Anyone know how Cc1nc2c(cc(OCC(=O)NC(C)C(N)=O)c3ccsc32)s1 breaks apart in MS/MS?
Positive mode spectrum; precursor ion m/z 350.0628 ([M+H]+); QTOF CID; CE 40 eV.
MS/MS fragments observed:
220.9972 1000
234.0048 790
222.0042 735
305.0420 300
219.9890 279
190.0333 269
261.9992 209
180.9782 97
Ion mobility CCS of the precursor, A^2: 179.3
